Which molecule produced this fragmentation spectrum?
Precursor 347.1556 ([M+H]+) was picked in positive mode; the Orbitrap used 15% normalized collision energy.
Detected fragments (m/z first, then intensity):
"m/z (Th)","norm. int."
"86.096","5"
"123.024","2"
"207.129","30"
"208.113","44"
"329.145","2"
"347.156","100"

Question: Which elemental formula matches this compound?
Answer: C19H20F2N2O2
Question: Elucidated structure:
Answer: CC(C)(CNC(=O)c1cccc(F)c1)CNC(=O)c1cccc(F)c1
